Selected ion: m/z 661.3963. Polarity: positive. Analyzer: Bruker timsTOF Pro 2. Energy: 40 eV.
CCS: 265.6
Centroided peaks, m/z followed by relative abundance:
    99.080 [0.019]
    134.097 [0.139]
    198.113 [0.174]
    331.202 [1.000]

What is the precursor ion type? [2M+H]+
Which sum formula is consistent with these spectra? C19H26N2O3
Identify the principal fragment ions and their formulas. 331.202 C19H27N2O3+, 198.113 C10H16NO3+, 134.097 C9H12N+
SMILES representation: C1C(=O)N(c2ccccc2CC)CC1C(=O)NC(C)C1CCCO1
